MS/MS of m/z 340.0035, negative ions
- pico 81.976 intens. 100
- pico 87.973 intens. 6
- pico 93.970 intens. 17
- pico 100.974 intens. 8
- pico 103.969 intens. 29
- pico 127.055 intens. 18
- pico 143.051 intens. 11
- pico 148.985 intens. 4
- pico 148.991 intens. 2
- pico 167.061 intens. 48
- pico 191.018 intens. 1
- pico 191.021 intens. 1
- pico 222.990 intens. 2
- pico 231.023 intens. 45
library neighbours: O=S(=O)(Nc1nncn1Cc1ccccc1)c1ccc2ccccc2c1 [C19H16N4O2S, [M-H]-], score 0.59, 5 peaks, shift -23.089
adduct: [M-H]-
formula: C13H9F2N3O2S2
fragments: 127.055 C10H7-
groups: sulfonamide; benzene ring
smiles: O=S(=O)(Nc1nnc(C(F)F)s1)c1cccc2ccccc12
instrument: Bruker timsTOF Pro 2
collision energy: 60 eV
ccs: 168.6
